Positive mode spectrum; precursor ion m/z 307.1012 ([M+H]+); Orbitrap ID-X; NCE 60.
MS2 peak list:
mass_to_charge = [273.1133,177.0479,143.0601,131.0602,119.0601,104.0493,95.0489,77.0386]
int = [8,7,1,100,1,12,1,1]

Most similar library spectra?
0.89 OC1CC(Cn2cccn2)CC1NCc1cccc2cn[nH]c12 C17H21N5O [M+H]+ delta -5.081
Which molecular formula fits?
C17H14N4S
Fragmentation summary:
177.0479 C9H9N2S+, 131.0602 C8H7N2+
How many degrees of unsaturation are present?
13
Tentative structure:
Cc1nc(SCc2nc3ccccc3[nH]2)c2ccccc2n1
